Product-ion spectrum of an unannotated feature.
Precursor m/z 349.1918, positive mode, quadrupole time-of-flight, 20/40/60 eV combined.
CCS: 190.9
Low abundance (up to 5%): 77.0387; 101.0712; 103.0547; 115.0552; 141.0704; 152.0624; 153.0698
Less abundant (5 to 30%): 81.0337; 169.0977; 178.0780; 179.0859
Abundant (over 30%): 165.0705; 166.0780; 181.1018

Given [M+H]+, one obtains M = 349.1918 - 1.0073 = 348.1845 Da.
How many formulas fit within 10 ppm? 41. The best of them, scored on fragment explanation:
C13H26FN6O2P +1.8 ppm, 94%
C22H24N2O2 +2.1 ppm, 100%
C12H22F2N8O2 +3.3 ppm, 96%
C15H21FN8O +6.6 ppm, 96%
C22H24N2O2 (+2.1 ppm, RDBE 12) gives the best fit to the product ions.
Identify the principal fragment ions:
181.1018 C14H13+, loss of C8H12N2O2
179.0859 C14H11+, loss of C8H14N2O2
178.0780 C14H10+, loss of C8H15N2O2
169.0977 C8H13N2O2+, loss of C14H12
166.0780 C13H10+, loss of C9H15N2O2
165.0705 C13H9+, loss of C9H16N2O2
81.0337 C5H5O+, loss of C17H20N2O
These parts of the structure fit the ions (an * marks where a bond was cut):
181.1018 *C(C)c1ccc(-c2ccccc2)cc1
179.0859 *C(C)c1ccc(-c2ccccc2)cc1
169.0977 *NCC(=O)N(C)Cc1ccco1
166.0780 *C(*)c1ccc(-c2ccccc2)cc1
Record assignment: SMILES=CC(NCC(=O)N(C)Cc1ccco1)c1ccc(-c2ccccc2)cc1; formula=C22H24N2O2
